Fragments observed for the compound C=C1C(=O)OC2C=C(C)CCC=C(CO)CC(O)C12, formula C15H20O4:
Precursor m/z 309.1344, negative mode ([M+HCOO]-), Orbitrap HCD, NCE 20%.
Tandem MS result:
44.998 (100) "CHO2-" / 84.021 (4) / 85.029 (4) / 99.045 (7) / 189.128 (2) "C13H17O-" / 201.128 (15) "C14H17O-" / 219.138 (9) "C14H19O2-" / 263.128 (100) "C15H19O4-"
